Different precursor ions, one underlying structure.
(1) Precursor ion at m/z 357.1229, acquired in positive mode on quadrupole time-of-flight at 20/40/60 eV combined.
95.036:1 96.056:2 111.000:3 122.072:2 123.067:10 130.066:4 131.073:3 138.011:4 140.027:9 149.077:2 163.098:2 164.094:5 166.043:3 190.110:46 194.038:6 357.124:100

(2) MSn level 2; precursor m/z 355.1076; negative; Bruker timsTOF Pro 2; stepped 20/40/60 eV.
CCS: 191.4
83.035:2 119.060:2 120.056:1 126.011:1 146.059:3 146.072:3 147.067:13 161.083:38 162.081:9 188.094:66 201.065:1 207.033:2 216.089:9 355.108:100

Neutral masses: 356.1156 from 357.1229 as [M+H]+; 356.1149 from 355.1076 as [M-H]-.
Question: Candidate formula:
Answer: C17H17ClN6O
Question: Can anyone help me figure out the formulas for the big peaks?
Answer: from the [M-H]- precursor, 216.089 C10H10N5O-; 188.094 C9H10N5-; 161.083 C8H9N4-; 147.067 C7H7N4-
Question: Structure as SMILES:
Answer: CCc1cc(NC2CCN(c3cccc(Cl)c3)C2=O)n2ncnc2n1
